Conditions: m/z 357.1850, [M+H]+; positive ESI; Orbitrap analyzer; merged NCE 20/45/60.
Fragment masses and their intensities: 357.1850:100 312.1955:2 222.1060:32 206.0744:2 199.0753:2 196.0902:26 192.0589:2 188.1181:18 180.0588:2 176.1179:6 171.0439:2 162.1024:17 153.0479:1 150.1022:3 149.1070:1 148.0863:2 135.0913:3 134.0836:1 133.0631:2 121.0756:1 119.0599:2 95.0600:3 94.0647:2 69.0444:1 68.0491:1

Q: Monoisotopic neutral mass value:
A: 356.1783
Q: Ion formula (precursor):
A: C18H25N6S+
Q: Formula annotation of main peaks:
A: 222.1060 C11H16N3S+, 196.0902 C9H14N3S+, 188.1181 C11H14N3+, 176.1179 C10H14N3+, 162.1024 C9H12N3+
Q: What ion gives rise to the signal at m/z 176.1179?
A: C10H14N3+
Q: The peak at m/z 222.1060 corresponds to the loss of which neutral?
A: C7H9N3
Q: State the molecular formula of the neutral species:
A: C18H24N6S
Q: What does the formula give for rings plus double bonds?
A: 10
Q: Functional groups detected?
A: thioether, piperazine, pyrimidine
Q: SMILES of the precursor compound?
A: C1CC1c1nccc(N2CCN(c3nc(SC)nc(C)c3C)CC2)n1
